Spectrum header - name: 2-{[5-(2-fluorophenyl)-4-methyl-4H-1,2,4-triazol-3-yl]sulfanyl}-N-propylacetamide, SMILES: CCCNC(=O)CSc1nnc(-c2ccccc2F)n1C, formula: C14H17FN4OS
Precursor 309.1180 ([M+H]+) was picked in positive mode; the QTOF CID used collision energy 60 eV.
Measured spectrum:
m/e & rel_int \\
122.041 & 100 \\
102.035 & 74 \\
136.057 & 48 \\
123.025 & 45 \\
95.030 & 17 \\
190.043 & 15 \\
137.054 & 14 \\
130.041 & 13 \\
Ion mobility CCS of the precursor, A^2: 172.9
